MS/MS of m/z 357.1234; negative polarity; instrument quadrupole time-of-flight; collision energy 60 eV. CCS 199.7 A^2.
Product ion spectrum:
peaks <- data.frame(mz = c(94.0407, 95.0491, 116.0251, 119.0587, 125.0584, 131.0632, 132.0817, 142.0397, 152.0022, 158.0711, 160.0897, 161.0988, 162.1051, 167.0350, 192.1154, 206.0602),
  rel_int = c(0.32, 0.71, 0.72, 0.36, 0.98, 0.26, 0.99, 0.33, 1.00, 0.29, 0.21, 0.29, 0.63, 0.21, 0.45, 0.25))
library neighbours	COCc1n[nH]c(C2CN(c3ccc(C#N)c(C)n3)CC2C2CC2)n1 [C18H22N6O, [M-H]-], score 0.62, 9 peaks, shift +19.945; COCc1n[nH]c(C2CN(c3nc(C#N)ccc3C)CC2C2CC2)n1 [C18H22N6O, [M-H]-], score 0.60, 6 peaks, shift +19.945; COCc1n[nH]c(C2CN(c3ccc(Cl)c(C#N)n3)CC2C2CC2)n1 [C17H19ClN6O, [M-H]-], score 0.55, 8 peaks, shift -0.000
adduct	[M-H]-
candidate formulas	C17H19ClN6O (-0.6 ppm), C13H20FN6O3P (-3.3 ppm), C14H25ClF2N2O2S (+3.8 ppm), C19H19FN2O4 (-6.2 ppm), C14H22ClF3N2O3 (+10.0 ppm); 89 CHNOPSFCl formulas within 10 ppm
formula	C17H19ClN6O
smiles	COCc1n[nH]c(C2CN(c3ncc(C#N)cc3Cl)CC2C2CC2)n1
